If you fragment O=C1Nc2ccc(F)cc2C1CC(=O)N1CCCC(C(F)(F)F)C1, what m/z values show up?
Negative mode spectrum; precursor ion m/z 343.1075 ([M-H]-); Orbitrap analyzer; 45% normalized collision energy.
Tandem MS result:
above 30% of base peak	180.0459	190.0302
5-30%	134.0405	162.0354	164.0511
below 5%	126.0343
